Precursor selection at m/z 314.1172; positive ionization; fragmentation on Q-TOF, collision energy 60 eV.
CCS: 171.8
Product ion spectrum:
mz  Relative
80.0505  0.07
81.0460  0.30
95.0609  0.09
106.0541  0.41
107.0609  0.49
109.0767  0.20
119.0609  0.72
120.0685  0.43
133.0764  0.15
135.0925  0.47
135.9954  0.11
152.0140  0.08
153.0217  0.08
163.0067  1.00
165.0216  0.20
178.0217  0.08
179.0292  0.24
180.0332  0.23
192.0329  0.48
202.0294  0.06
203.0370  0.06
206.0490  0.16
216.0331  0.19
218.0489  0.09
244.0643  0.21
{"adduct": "[M+H]+", "formula": "C16H16ClN5", "smiles": "Clc1cnc2nc(N3CCC(c4ncc[nH]4)CC3)ccc2c1"}
